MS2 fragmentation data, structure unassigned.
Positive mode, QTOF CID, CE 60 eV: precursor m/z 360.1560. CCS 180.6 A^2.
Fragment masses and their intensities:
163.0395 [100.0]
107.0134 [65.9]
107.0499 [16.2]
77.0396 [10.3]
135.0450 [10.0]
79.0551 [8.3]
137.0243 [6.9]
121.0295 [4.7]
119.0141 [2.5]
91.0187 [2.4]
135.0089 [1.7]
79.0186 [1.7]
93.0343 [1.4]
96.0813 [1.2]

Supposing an [M+H]+ ion, M works out to 360.1560 - 1.0073 = 359.1487 Da.
A 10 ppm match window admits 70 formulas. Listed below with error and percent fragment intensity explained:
C11H21N9O3S -0.2 ppm, 100%
C15H22FN3O6 -1.5 ppm, 100%
C18H21N3O5 +1.7 ppm, 100%
C16H26NO6P -2.9 ppm, 100%
C13H22ClN7O3 +4.1 ppm, 100%
Fragment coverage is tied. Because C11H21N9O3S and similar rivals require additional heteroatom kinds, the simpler C18H21N3O5 is chosen (+1.7 ppm; RDBE 10).
So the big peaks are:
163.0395 C9H7O3+, loss of C9H15N3O2
137.0243 C7H5O3+, loss of C11H17N3O2
135.0450 C8H7O2+, loss of C10H15N3O3
121.0295 C7H5O2+, loss of C11H17N3O3
107.0499 C7H7O+, loss of C11H15N3O4
107.0134 C6H3O2+, loss of C12H19N3O3
79.0551 C6H7+, loss of C12H15N3O5
77.0396 C6H5+, loss of C12H17N3O5; phenyl
Structural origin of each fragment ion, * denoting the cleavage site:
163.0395 *C(=O)c1cccc2c1OCCO2
135.0450 *c1cccc2c1OCCO2
Our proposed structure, OC1(Cc2nc(C)no2)CCCN(C(=O)c2cccc3c2OCCO3)C1, matches the formula C18H21N3O5.
